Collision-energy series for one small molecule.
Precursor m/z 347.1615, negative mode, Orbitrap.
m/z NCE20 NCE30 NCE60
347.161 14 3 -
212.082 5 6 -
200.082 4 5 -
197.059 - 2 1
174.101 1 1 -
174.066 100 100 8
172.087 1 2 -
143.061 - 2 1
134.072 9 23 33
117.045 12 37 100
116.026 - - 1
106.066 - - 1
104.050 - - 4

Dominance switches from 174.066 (C9H8N3O-) to 117.045 (C7H5N2-) across the collision energy range.
Q: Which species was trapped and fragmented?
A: [M-H]-
Q: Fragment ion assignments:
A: 174.066 C9H8N3O-; 134.072 C7H8N3-; 117.045 C7H5N2-
Q: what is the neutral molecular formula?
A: C19H20N6O
Q: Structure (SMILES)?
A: CN(C(=O)c1n[nH]c2ccccc12)C1CN(c2cc3c(nn2)CCC3)C1
